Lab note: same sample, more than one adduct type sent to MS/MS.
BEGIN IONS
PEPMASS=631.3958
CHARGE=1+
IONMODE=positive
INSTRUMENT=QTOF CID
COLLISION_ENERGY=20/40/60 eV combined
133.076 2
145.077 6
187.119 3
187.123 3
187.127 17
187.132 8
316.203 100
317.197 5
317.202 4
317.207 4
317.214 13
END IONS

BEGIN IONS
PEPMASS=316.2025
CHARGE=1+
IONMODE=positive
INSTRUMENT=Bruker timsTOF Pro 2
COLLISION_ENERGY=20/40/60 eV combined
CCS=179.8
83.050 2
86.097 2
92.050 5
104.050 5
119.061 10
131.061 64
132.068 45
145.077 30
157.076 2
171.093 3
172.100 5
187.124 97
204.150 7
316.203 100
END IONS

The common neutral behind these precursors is 315.1943 from 631.3958 as [2M+H]+; 315.1952 from 316.2025 as [M+H]+.
Chemical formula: C18H25N3O2
Label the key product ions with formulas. from the [M+H]+ precursor, 187.124 C12H15N2+, 145.077 C9H9N2+, 132.068 C8H8N2+, 131.061 C8H7N2+, 119.061 C7H7N2+
Which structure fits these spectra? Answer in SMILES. C1C(C)OCC1C(=O)NC(CC(C)C)c1nc2ccccc2[nH]1
Proper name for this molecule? N-[1-(1H-1,3-benzodiazol-2-yl)-3-methylbutyl]-5-methyloxolane-3-carboxamide
